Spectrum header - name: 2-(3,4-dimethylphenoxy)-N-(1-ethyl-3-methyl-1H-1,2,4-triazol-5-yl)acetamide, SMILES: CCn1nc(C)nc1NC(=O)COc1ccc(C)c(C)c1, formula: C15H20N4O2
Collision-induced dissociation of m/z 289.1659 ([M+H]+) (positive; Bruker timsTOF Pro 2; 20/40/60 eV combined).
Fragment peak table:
82.040, 11 <C3H4N3+> / 98.059, 36 / 99.067, 24 <C3H7N4+> / 111.067, 100 <C4H7N4+> / 127.098, 54 <C5H11N4+> / 139.098, 52 <C6H11N4+> / 153.077, 31 <C6H9N4O+> / 289.166, 98 <C15H21N4O2+>
Collision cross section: 171.8
